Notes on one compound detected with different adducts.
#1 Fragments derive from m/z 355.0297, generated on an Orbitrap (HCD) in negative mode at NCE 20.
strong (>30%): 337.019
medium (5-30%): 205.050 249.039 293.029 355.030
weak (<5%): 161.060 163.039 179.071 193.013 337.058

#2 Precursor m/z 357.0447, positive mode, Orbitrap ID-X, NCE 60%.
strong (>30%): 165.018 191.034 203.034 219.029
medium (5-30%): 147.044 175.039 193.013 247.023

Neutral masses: 356.0370 from 355.0297 as [M-H]-; 356.0374 from 357.0447 as [M+H]+.
What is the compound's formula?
C14H12O11
Main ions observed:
from the [M+H]+ precursor, 247.023 C12H7O6+, 219.029 C11H7O5+, 203.034 C11H7O4+, 191.034 C10H7O4+, 165.018 C8H5O4+
Likely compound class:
Benzenoids > Benzene and substituted derivatives
Structure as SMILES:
O=C(O)CC(C(=O)O)C1c2c(cc(O)c(O)c2O)C(=O)OC1C(=O)O
Record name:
(2R)-2-[(3S)-3-carboxy-5,6,7-trihydroxy-1-oxo-3,4-dihydro-1H-2-benzopyran-4-yl]butanedioic acid
